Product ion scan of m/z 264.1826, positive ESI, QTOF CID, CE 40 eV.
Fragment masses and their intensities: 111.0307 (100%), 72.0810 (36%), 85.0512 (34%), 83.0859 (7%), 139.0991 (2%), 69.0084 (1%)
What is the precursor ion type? [M+H]+. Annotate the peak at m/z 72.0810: C4H10N+. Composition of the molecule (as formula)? C13H21N5O. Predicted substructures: urea. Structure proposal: CC1CC1NC(=O)Nc1ncn(C2CCCCC2)n1.
